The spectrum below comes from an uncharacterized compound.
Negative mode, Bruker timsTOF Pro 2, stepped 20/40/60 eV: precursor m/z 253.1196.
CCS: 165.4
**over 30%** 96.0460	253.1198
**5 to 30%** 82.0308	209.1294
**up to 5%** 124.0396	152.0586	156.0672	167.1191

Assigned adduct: [M-H]-. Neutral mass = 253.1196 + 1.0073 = 254.1269 Da.
10 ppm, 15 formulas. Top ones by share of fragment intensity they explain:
C12H18N2O4 +0.9 ppm, 100%
C10H20F2N2OS +1.7 ppm, 84%
C9H19FN2O5 -3.6 ppm, 93%
C7H19ClN6O2 +4.2 ppm, 16%
C10H15FN6O -8.9 ppm, 87%
Fragments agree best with C12H18N2O4, which has 5 rings plus double bonds and a +0.9 ppm error.
Key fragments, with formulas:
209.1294 C11H17N2O2-, loss of carbon dioxide (CO2)
156.0672 C7H10NO3-, loss of C5H7NO
152.0586 C7H8N2O2-, loss of C5H9O2
96.0460 C5H6NO-, loss of C7H11NO3
82.0308 C4H4NO-, loss of C8H13NO3
Each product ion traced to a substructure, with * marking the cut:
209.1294 *C(NC(=O)c1oc(C)nc1C)C(C)(C)C
156.0672 *C(=O)NC(C(=O)O)C(C)(C)C
152.0586 *C(*)NC(=O)c1oc(C)nc1C
96.0460 *c1oc(C)nc1C
Formula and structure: C12H18N2O4; Cc1nc(C)c(C(=O)NC(C(=O)O)C(C)(C)C)o1
Other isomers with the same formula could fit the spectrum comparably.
